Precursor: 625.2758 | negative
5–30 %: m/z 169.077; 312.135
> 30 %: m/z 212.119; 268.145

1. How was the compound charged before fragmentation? [2M-H]-
2. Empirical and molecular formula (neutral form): C17H19N3O3
3. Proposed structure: CC(C(=O)O)C(=O)N1CCN(c2cncc3ccccc23)CC1
4. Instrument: Bruker timsTOF Pro 2
5. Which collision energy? 20/40/60 eV combined
6. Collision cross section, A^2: 241.2
